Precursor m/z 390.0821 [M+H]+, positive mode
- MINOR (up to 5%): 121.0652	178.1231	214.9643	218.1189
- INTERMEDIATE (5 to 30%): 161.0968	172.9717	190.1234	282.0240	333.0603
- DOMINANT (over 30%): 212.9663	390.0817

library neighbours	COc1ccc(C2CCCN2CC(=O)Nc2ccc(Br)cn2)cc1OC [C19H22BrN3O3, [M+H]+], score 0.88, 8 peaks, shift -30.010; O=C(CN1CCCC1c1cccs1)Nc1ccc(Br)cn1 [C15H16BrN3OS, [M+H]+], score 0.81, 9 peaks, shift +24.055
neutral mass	389.0739
formula	C18H20BrN3O2
smiles	O=C(CN1CCCC1c1ccc(OC)cc1)Nc1ccc(Br)cn1
instrument	Bruker timsTOF Pro 2
collision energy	20 eV
ccs	185.9
